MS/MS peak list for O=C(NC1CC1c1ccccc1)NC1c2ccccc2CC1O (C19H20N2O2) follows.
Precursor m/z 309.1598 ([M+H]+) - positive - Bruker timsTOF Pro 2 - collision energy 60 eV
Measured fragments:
mass/charge  int  Ion
77.039  0.33  C6H5+
79.054  0.34  C6H7+
91.054  1.00  C7H7+
103.054  0.27  C8H7+
105.070  0.59  C8H9+
115.054  0.84  C9H7+
117.070  0.42  C9H9+
133.065  0.33  C9H9O+
